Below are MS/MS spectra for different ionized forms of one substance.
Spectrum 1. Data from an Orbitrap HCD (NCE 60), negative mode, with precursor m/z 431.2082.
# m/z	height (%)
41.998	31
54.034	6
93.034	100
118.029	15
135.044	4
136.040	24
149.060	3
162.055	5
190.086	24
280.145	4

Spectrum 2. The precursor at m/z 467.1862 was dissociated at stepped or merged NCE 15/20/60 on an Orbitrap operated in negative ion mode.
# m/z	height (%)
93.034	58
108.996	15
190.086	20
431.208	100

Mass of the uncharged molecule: 432.2155 from 431.2082 as [M-H]-; 432.2168 from 467.1862 as [M+Cl]-.
- Formula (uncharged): C25H28N4O3
- Major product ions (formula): from the [M+Cl]- precursor, 431.208 C25H27N4O3-
- Structure, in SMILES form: COc1ccccc1C(=O)NC1CCN(C(=O)c2cc(-c3ccc(C)cc3C)n[nH]2)CC1
